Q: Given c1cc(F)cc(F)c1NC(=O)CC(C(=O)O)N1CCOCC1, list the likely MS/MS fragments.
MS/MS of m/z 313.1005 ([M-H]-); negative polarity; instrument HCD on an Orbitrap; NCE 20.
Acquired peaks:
71.0131 3
162.0347 35
182.0408 9
184.0601 15
206.0242 15
226.0304 100
313.0985 9
